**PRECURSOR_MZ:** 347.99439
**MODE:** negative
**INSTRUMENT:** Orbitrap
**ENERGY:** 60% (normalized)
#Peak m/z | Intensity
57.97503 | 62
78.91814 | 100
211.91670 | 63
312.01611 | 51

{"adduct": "[M+Cl]-", "formula": "C12H16BrN3S", "smiles": "CN1CCN(C(=S)Nc2ccc(Br)cc2)CC1"}
